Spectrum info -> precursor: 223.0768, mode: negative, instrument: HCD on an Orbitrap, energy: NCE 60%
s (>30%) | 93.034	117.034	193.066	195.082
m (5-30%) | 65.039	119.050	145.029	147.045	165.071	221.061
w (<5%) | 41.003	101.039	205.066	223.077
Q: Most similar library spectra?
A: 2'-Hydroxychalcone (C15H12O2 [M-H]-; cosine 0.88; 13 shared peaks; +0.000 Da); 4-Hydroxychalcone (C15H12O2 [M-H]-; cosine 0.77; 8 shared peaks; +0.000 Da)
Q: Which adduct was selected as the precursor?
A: [M-H]-
Q: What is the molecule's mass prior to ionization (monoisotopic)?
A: 224.0837
Q: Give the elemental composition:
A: C15H12O2
Q: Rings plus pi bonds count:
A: 10
Q: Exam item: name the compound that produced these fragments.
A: 2-Hydroxychalcone
Q: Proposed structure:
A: O=C(C=Cc1ccccc1O)c1ccccc1
